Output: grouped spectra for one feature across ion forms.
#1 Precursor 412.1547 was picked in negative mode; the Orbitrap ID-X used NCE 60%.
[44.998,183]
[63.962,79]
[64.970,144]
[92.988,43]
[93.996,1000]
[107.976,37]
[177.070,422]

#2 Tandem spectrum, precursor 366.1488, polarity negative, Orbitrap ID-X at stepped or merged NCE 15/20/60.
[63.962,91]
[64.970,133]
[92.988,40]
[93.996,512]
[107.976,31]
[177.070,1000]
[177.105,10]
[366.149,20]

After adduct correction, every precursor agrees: 367.1565 from 412.1547 as [M+HCOO]-, 367.1561 from 366.1488 as [M-H]-.
Determine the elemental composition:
C17H25N3O4S
Fragmentation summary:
from the [M+HCOO]- precursor, 177.070 C6H13N2O2S-; 93.996 CH4NO2S-; 92.988 CH3NO2S-; 64.970 HO2S-; 63.962 O2S-
Please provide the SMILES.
CNS(=O)(=O)C1CCN(C(=O)NC2COc3c(C)cccc3C2)CC1
